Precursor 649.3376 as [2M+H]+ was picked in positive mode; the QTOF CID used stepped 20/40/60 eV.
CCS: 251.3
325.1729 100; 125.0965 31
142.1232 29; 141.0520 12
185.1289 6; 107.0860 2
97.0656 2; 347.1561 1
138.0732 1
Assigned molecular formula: C17H22F2N2O2. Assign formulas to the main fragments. 185.1289 C9H17N2O2+, 142.1232 C8H16NO+, 125.0965 C8H13O+. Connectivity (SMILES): CC(NC(=O)NC1C2CCOC2C1(C)C)c1ccc(F)c(F)c1.
